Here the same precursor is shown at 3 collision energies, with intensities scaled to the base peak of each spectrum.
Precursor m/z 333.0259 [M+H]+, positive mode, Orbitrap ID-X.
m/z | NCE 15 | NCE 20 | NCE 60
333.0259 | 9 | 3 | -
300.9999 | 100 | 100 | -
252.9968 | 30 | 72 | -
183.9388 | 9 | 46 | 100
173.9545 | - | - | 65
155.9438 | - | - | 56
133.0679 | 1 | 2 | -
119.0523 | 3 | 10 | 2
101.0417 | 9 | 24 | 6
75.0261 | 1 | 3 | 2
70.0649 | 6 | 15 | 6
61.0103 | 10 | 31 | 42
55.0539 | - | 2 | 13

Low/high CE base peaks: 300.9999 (C11H14BrN2OS+) / 183.9388 (C6H3BrNO+).
formula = C12H17BrN2O2S
smiles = COC(CCSC)CNC(=O)c1cncc(Br)c1
